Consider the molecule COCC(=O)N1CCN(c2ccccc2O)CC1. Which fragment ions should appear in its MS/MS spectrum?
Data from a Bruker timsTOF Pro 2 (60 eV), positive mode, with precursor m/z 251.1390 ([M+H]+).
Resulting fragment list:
136.077 : 309 C8H10NO+, 134.059 : 164 C8H8NO+, 132.046 : 134 C8H6NO+, 120.045 : 1000 C7H6NO+, 118.064 : 189 C8H8N+, 117.058 : 145 C8H7N+, 109.052 : 182 C6H7NO+, 108.081 : 179 C7H10N+, 107.049 : 127 C7H7O+, 104.051 : 104 C7H6N+, 95.050 : 162 C6H7O+, 94.043 : 145 C6H6O+, 93.034 : 432 C6H5O+, 92.050 : 209 C6H6N+, 91.055 : 556, 80.050 : 317 C5H6N+, 79.054 : 207 C6H7+, 77.039 : 634 C6H5+, 70.066 : 134 C4H8N+, 65.039 : 250 C5H5+
CCS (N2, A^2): 157.0
